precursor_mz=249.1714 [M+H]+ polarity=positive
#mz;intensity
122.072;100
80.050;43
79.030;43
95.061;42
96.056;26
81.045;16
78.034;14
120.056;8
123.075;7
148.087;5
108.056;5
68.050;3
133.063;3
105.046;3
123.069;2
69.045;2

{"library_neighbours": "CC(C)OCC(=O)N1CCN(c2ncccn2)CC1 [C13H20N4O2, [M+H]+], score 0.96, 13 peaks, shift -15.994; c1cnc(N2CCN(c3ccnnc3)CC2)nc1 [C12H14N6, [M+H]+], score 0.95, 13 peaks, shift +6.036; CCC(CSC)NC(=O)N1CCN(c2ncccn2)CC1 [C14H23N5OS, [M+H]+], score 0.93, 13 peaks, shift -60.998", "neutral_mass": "248.1637", "candidate_formulas": "C13H20N4O (+1.7 ppm), C10H21FN4O2 (-2.9 ppm), C13H28S2 (+3.5 ppm); 6 CHNOPSFCl formulas within 10 ppm", "formula": "C13H20N4O", "precursor_ion": "C13H21N4O+", "rdbe": "6", "smiles": "CC(C)CC(=O)N1CCN(c2ncccn2)CC1", "instrument": "Bruker timsTOF Pro 2", "collision_energy": "60 eV", "ccs": "159.4"}
